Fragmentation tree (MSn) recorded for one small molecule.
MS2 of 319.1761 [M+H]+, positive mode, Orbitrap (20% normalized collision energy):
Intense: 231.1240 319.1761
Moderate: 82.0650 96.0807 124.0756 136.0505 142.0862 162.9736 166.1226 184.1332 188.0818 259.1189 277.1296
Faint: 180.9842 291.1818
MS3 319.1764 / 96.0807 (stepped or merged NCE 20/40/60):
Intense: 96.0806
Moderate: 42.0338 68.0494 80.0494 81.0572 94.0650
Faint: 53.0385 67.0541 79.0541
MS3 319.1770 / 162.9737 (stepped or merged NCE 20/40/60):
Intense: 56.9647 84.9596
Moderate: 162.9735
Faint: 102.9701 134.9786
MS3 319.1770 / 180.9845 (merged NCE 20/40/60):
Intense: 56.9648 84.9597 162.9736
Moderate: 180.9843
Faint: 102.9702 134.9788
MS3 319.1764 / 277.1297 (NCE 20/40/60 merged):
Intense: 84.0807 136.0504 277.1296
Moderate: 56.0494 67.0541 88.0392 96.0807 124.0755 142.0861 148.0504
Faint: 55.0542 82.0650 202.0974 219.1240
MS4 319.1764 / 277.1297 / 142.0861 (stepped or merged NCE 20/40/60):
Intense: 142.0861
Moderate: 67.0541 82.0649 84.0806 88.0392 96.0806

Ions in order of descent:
C16H23N4O3+, minus C10H13N3O3 gives C6H10N+
C16H23N4O3+, minus C3H6 gives C13H17N4O3+, minus C6H5N3O gives C7H12NO2+
What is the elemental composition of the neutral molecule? C16H22N4O3. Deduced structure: C1(n2c(=O)[nH]c3cccnc32)CCN(C(=O)COCCC)CC1.
